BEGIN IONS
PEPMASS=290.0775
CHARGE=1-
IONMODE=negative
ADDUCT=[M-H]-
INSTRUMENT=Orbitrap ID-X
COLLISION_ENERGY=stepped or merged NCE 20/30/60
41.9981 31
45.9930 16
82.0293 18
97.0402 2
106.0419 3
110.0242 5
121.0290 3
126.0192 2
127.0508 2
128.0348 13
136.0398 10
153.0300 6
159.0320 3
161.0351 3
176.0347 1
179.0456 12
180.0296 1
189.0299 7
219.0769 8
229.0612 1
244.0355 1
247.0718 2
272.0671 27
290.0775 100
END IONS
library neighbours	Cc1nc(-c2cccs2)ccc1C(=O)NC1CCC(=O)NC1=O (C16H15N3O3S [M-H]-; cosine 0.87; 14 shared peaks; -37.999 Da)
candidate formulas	C11H15F2N3O2S (-1.8 ppm), C13H13N3O5 (-2.6 ppm), C12H19FNO2PS (-3.6 ppm); 16 CHNOPSFCl formulas within 5 ppm
formula	C13H13N3O5
fragments	272.0671 C13H10N3O4-, 82.0293 C4H4NO-, 41.9981 CNO-
diagnostic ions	41.9981 = cyanate
smiles	N(C(=O)c1cccc([N+](=O)[O-])c1C)C1CCC(=O)NC1=O
